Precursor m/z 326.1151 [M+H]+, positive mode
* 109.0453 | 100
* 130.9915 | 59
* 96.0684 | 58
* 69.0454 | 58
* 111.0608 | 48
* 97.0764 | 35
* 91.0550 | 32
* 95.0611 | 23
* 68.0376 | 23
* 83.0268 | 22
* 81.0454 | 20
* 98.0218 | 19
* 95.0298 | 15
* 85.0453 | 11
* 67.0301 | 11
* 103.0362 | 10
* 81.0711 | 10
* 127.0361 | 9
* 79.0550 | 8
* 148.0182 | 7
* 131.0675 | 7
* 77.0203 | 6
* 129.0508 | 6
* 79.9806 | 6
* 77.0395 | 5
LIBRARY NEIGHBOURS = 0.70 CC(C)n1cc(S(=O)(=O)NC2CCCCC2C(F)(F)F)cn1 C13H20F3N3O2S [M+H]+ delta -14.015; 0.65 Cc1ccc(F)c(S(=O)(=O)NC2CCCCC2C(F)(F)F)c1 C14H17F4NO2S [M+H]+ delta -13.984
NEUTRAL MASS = 325.1072
CANDIDATE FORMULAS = C12H18F3N3O2S (+2.0 ppm), C15H12FN7O (-2.8 ppm), C9H17ClF5N5 (-4.4 ppm), C17H16ClN5 (-4.9 ppm); 56 CHNOPSFCl formulas within 10 ppm
FORMULA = C12H18F3N3O2S
SMILES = CCn1cc(S(=O)(=O)NC(C2CCCC2)C(F)(F)F)cn1
INSTRUMENT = Bruker timsTOF Pro 2
COLLISION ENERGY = 60 eV
CCS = 173.8
